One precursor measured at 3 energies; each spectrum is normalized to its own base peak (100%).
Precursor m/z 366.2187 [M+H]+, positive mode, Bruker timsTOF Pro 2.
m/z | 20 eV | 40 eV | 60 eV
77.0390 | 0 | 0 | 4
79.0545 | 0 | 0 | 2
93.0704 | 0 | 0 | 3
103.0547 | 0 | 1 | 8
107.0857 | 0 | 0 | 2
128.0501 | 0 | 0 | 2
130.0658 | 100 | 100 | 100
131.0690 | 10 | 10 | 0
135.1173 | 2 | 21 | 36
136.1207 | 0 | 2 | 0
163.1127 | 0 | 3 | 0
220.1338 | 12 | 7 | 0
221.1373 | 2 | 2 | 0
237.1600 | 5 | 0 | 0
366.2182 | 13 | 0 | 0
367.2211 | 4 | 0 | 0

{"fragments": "220.1338 C13H18NO2+; 135.1173 C10H15+; 130.0658 C9H8N+", "formula": "C22H27N3O2", "smiles": "O=C(CNC(=O)C12CC3CC(CC(C3)C1)C2)NCc1cc2ccccc2[nH]1", "name": "2-[(adamantan-1-yl)formamido]-N-[(1H-indol-2-yl)methyl]acetamide"}
